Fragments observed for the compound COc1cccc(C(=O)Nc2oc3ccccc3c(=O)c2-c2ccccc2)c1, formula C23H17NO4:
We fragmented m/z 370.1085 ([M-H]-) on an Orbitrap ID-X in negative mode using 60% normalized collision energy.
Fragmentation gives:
INTENSE [over 30%] at m/z 193.065 [C14H9O-],234.055 [C15H8NO2-],250.086 [C16H12NO2-].
MODERATE [5 to 30%] at m/z 44.998,92.026 [C6H4O-],151.039,165.070,235.063 [C15H9NO2-].
